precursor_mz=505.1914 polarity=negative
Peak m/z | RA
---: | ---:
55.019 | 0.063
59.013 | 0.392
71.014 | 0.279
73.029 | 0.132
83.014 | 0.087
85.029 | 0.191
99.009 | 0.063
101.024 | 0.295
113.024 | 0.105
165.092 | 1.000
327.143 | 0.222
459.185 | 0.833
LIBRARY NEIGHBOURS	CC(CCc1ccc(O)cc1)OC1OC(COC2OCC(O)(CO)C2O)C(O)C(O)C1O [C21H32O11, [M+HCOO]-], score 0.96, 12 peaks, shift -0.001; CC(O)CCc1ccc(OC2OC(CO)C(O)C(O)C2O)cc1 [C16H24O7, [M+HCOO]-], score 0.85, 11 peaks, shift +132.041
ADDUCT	[M+HCOO]-
CANDIDATE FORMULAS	C21H32O11 (-2.7 ppm), C18H32F3N2O6P (-3.9 ppm), C18H27ClF2N8O2 (+4.0 ppm), C23H30Cl2N6 (+5.0 ppm); 106 CHNOPSFCl formulas within 5 ppm
FORMULA	C21H32O11
NEUTRAL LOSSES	CH2O2 (formic acid from the adduct) to 459.185
NP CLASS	Shikimates and Phenylpropanoids > Phenylethanoids (C6-C2)
SMILES	CC(CCc1ccc(O)cc1)OC1OC(COC2OC(CO)C(O)C2O)C(O)C(O)C1O
NAME	6''-Arabinosylrhododendrin
MAIN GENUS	Betula
INSTRUMENT	Orbitrap ID-X
COLLISION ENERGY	stepped or merged NCE 15/20/60
